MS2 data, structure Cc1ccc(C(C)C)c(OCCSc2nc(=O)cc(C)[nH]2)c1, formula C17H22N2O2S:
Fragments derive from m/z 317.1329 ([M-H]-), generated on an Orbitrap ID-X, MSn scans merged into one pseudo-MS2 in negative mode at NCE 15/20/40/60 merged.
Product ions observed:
strong (>30%): 58.9959 141.0127 149.0969 167.0278
medium (5-30%): 41.9984 57.9756 109.0407 125.0179
weak (<5%): 98.0069 107.0251
